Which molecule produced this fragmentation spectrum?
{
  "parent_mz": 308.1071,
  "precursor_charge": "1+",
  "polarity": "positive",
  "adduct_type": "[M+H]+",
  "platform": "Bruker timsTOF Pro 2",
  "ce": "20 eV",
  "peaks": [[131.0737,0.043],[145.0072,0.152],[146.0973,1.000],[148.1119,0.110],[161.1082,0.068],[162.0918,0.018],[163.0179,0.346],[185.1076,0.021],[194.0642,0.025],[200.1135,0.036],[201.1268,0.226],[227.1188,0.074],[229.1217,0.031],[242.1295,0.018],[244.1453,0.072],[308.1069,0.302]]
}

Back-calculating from [M+H]+, 308.1071 - 1.0073 yields a neutral mass of 307.0998 Da.
Only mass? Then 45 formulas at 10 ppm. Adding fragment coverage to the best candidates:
C11H18FN3O4S -1.2 ppm, 74%
C12H11F2N7O +1.7 ppm, 64%
C14H17N3O3S +2.5 ppm, 93%
C12H19F2N3S2 +3.2 ppm, 65%
C8H18N7O2PS +5.8 ppm, 69%
Looks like C14H17N3O3S is the answer: fragments fit, +2.5 ppm, RDBE 8.
Annotated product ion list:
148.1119 C10H14N+, loss of C4H4N2O3S
146.0973 C10H12N+, loss of C4H6N2O3S
145.0072 C4H5N2O2S+, loss of C10H13NO
131.0737 C9H9N+, loss of C5H9N2O3S
Bond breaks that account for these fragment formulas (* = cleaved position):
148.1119 *N1CCc2cc(C)c(C)cc21
146.0973 *N1CCc2cc(C)c(C)cc21
Solution: 4-[(5,6-dimethyl-2,3-dihydro-1H-indol-1-yl)sulfonyl]-5-methyl-1,2-oxazol-3-amine (C14H17N3O3S), SMILES Cc1cc2c(cc1C)N(S(=O)(=O)c1c(N)noc1C)CC2.
